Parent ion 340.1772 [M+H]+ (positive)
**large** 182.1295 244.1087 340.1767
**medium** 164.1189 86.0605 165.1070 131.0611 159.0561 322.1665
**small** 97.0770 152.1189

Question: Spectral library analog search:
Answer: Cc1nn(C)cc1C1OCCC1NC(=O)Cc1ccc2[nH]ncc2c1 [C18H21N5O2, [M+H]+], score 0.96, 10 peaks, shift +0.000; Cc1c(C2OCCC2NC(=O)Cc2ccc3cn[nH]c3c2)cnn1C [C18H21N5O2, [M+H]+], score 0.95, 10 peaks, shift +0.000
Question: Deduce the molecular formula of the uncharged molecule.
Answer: C18H21N5O2
Question: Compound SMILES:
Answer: Cc1c(C2OCCC2NC(=O)Cc2ccc3[nH]ncc3c2)cnn1C
Question: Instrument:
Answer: Bruker timsTOF Pro 2
Question: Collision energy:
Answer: 20 eV
Question: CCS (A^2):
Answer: 179.9
